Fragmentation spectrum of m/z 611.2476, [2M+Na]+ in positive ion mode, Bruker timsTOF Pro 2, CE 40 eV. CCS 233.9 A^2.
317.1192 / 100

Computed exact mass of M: 294.1292
Elemental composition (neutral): C14H16F2N4O
State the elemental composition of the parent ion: C28H32F4N8NaO2+
